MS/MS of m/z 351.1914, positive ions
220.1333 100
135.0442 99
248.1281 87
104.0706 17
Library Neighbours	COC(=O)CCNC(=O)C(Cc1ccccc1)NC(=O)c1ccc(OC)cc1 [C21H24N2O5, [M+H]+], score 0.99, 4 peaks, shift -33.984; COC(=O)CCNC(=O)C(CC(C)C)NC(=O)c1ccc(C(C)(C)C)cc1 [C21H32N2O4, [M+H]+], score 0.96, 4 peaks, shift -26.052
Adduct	[M+H]+
Formula	C18H26N2O5
Smiles	N(C(=O)c1ccc(OC)cc1)C(CC(C)C)C(=O)NCCC(=O)OC
Instrument	Orbitrap ID-X
Collision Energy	NCE 20%
